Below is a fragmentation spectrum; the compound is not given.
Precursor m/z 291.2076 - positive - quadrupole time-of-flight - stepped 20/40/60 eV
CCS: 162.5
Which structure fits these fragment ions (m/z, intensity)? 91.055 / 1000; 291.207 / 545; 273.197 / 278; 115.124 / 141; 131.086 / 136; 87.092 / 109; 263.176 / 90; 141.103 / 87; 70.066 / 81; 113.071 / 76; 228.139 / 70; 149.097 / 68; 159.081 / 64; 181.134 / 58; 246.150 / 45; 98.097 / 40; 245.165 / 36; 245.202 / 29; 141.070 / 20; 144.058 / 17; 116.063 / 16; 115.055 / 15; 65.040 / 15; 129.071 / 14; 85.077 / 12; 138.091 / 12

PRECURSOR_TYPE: [M+H]+
What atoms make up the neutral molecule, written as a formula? C17H26N2O2
Structure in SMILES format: c1ccc(CCC(C)(O)C(=O)N2CCC(N(C)C)C2)cc1
